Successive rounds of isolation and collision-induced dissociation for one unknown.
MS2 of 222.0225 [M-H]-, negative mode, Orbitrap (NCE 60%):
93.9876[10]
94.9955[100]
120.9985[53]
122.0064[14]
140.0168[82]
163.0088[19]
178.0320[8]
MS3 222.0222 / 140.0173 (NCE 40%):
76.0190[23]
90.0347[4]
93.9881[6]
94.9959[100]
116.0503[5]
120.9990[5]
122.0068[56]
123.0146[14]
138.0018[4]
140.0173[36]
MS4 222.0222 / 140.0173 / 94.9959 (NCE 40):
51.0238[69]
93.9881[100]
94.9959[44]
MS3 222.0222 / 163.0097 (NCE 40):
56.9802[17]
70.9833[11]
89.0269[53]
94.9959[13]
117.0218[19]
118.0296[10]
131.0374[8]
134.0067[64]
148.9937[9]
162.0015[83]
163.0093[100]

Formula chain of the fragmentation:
C10H8NO3S-, minus C4H2O2 gives C6H6NOS-, minus CH3NO gives C5H3S-
C10H8NO3S-, minus C2H3O2 gives C8H5NOS-
formula	C10H9NO3S
smiles	CC1Sc2ccc(C(=O)O)cc2NC1=O
